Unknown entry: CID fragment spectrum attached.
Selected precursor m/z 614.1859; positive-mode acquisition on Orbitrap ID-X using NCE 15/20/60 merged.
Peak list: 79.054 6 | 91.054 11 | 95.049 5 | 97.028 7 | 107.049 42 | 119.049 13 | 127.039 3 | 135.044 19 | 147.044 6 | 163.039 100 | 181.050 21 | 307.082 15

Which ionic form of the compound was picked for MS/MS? [M+NH4]+
Determine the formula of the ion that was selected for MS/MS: C30H32NO13+
Give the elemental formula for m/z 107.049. C7H7O+
Lost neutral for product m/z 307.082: C15H17NO6
Composition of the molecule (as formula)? C30H28O13
Annotated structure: O=C1C=CC(O)(C=CC(=O)OCC2OC(Oc3ccc(O)cc3)C(O)C(OC(=O)C=CC3(O)C=CC(=O)C=C3)C2O)C=C1
